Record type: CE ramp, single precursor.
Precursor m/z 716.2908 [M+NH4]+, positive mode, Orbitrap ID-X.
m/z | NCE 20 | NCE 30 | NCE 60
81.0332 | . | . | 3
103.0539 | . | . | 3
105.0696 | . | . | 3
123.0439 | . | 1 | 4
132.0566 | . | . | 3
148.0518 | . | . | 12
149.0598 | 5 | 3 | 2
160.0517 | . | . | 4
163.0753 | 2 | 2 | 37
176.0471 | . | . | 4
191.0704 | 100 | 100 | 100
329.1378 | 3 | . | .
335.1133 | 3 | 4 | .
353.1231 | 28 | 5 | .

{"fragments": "353.1231 C17H21O8+, 191.0704 C11H11O3+, 163.0753 C10H11O2+, 148.0518 C9H8O2+", "formula": "C36H42O14", "class": "Linear diarylheptanoids", "smiles": "COc1ccc(C=CC(=O)OCC2OC(OC(CCc3ccc(O)c(O)c3)CC(=O)CCc3ccc(O)c(O)c3)C(O)C(O)C2O)cc1OC"}
